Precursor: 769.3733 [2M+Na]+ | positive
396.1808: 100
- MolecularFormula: C19H24FN5O2
- Annotate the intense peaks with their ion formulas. 396.1808 C19H24FN5NaO2+
- Ring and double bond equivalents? 10
- Which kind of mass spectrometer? Bruker timsTOF Pro 2
- Collision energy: 40 eV
- CCS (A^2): 257.3
